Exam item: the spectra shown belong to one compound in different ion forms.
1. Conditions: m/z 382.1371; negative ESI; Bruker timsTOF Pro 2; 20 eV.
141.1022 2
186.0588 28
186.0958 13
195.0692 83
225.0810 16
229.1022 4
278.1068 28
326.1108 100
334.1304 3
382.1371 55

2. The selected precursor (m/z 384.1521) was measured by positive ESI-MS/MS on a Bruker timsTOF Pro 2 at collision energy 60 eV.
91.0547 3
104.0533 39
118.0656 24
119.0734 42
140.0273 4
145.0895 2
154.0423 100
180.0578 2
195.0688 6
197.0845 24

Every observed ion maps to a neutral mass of 383.1444 from 382.1371 as [M-H]-, 383.1448 from 384.1521 as [M+H]+.
What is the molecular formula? C18H26ClN3O2S. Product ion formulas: from the [M-H]- precursor, 326.1108 C15H21ClN3OS-, 278.1068 C14H17ClN3O-, 195.0692 C10H12ClN2-, 186.0958 C9H16NOS-, 186.0588 C8H12NO2S-. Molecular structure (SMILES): CCC(=O)NC(CCSC)C(=O)N1CCN(c2cccc(Cl)c2)CC1.
